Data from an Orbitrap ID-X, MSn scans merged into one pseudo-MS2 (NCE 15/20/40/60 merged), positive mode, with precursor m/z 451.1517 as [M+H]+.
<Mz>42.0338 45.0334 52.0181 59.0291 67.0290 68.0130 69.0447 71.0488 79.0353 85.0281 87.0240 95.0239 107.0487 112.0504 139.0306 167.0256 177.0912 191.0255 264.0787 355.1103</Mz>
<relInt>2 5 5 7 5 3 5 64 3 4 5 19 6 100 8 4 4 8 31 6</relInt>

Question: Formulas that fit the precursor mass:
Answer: C23H27ClO7 (-0.2 ppm), C25H23F5S (+0.8 ppm), C22H25ClF2N4S (-2.7 ppm), C17H22F4N6O2S (-3.7 ppm), C12H29Cl2N8O4P (+4.0 ppm); 135 CHNOPSFCl formulas within 5 ppm
Question: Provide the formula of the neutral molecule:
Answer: C23H27ClO7
Question: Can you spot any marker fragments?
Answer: 107.0487 = hydroxybenzyl
Question: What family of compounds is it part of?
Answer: Organooxygen compounds / Carbohydrates and carbohydrate conjugates
Question: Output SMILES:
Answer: OCC1OC(c2ccc(Cl)c(Cc3ccc(OC4CCOC4)cc3)c2)C(O)C(O)C1O
Question: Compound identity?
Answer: Empagliflozin
